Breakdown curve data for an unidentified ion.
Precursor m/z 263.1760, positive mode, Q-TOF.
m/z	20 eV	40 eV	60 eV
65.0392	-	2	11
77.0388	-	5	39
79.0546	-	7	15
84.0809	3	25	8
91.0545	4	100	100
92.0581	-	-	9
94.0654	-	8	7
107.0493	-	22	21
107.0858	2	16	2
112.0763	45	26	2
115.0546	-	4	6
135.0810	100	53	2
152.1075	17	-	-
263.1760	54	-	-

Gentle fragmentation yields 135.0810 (C9H11O+) as the main ion, while stronger fragmentation makes 91.0545 (C7H7+) the main ion.
So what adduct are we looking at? [M+H]+
Peak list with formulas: 152.1075 C9H14NO+; 135.0810 C9H11O+; 112.0763 C6H10NO+; 107.0858 C8H11+; 107.0493 C7H7O+; 91.0545 C7H7+; 84.0809 C5H10N+; 79.0546 C6H7+
Predicted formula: C15H22N2O2
Top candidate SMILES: CCOc1ccccc1CNC(=O)C1CCNCC1
Any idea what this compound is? N-[(2-ethoxyphenyl)methyl]piperidine-4-carboxamide
